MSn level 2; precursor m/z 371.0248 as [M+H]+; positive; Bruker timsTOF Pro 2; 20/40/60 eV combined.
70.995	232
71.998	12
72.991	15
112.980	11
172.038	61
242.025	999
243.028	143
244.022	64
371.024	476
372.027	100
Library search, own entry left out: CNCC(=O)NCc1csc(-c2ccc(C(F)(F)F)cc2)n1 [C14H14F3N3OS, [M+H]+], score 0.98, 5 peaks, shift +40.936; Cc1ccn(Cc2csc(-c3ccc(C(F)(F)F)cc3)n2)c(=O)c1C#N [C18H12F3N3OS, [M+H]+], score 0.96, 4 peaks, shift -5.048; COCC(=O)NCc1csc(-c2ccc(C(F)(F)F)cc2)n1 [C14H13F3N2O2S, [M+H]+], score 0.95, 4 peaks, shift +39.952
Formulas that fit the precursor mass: C14H15ClF3O2PS (+1.1 ppm), C14H9F3N4OS2 (+1.4 ppm), C10H15ClF3O7P (-5.6 ppm); 186 CHNOPSFCl formulas within 10 ppm
Give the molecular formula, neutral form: C14H9F3N4OS2
Annotate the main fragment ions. 242.025 C11H7F3NS+
Tentative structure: O=C(NCc1csc(-c2ccc(C(F)(F)F)cc2)n1)c1cnsn1
